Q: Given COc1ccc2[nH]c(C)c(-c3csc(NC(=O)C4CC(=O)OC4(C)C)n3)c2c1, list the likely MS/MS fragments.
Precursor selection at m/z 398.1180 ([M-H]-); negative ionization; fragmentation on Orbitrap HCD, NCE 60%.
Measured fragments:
292.0709 [0.088], 231.0580 [0.185], 216.0348 [0.217], 201.0238 [0.149], 197.0704 [0.356], 189.0240 [0.079], 182.0471 [1.000], 168.0441 [0.157], 137.0709 [0.208], 99.0079 [0.541], 57.9750 [0.422], 55.0183 [0.170]
